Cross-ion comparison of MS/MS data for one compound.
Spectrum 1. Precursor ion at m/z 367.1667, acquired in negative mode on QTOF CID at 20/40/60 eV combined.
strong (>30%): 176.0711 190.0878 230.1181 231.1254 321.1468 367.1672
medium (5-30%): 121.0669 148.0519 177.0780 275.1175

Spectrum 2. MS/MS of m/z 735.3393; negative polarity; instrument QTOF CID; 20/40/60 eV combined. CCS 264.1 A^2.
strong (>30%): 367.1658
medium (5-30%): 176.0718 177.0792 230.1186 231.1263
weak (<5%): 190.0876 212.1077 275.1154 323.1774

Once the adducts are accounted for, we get 368.1740 from 367.1667 as [M-H]-, 368.1733 from 735.3393 as [2M-H]-.
Give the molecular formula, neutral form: C21H24N2O4. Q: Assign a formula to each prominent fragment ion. from the [2M-H]- precursor, 367.1658 C21H23N2O4-; 323.1774 C20H23N2O2-; 230.1186 C14H16NO2-; 190.0876 C11H12NO2-; 176.0718 C10H10NO2-. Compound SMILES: Cc1cc(C(=O)N2CCCC(C(=O)O)C2)cc(C)c1OCc1cccnc1.
